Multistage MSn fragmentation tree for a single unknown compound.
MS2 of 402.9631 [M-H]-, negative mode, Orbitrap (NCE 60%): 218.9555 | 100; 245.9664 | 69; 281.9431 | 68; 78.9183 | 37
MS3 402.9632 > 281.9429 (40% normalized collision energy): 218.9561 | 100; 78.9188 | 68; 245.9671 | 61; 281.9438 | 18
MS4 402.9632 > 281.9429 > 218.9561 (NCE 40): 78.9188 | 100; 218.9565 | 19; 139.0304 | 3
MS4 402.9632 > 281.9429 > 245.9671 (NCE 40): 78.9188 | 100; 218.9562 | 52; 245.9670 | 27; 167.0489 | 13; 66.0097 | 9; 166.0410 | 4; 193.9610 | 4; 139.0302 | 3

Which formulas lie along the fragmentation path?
C13H13BrClN4O2S- -(C3H7NO2S)-> C10H6BrClN3- -(ClH)-> C10H5BrN3-
1. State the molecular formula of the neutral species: C13H14BrClN4O2S
2. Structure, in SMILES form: CCCNS(=O)(=O)Nc1ncnc(Cl)c1-c1ccc(Br)cc1
